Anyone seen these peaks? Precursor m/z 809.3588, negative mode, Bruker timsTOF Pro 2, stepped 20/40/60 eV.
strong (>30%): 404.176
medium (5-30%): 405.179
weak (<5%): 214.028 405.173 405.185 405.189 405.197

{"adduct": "[2M-H]-", "formula": "C19H27N5O3S", "precursor_ion": "C38H53N10O6S2-", "fragments": "404.176 C19H26N5O3S-", "rdbe": "9", "name": "N-(1-benzylpiperidin-3-yl)-2-(1,2-dimethyl-1H-imidazole-4-sulfonamido)acetamide", "smiles": "C1CCN(Cc2ccccc2)CC1NC(=O)CNS(=O)(=O)c1cn(C)c(C)n1"}
